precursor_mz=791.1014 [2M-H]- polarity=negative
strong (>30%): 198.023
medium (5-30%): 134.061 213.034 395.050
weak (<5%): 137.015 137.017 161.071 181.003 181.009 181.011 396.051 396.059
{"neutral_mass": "396.0547", "formula": "C17H17ClN2O5S", "precursor_ion": "C34H33Cl2N4O10S2-", "fragments": "198.023 C8H8NO3S-; 134.061 C8H8NO-", "smiles": "CC(=O)Nc1ccc(S(=O)(=O)NC(Cc2ccc(Cl)cc2)C(=O)O)cc1", "instrument": "Bruker timsTOF Pro 2", "collision_energy": "60 eV", "ccs": "259.1"}
